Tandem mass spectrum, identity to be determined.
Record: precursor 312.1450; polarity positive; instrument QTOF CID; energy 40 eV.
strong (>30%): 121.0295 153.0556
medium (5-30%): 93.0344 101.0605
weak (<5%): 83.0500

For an [M+H]+ ion, the uncharged species has mass 312.1450 - 1.0073 = 311.1377 Da.
Accurate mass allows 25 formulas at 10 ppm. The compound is C15H21NO6 (+2.7 ppm, 6 rings plus double bonds).
Given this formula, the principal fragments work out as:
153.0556 C8H9O3+, loss of C7H13NO3
121.0295 C7H5O2+, loss of C8H17NO4
101.0605 C5H9O2+, loss of C10H13NO4
93.0344 C6H5O+, loss of C9H17NO5
Assigned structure C(O)C1(C(=O)N(C)Cc2cc(C(=O)OC)c(C)o2)CCCO1; molecular formula C15H21NO6.
